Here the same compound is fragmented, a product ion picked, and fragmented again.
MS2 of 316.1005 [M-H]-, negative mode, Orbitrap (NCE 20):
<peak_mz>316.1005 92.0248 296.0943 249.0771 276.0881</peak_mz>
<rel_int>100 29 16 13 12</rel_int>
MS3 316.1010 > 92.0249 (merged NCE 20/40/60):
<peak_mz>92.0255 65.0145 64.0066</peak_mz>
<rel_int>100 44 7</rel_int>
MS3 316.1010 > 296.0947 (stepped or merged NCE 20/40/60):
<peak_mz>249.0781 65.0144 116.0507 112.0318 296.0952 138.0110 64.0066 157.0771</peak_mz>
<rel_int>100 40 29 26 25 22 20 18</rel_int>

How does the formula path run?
C15H12F2N5O- -(C11H10F2N2O)-> C4H2N3-
C15H12F2N5O- -(FH)-> C15H11FN5O-
formula	C15H13F2N5O
smiles	c1ccc(-n2cc(C(=O)Nc3cnn(C(F)F)c3)c(C)n2)cc1
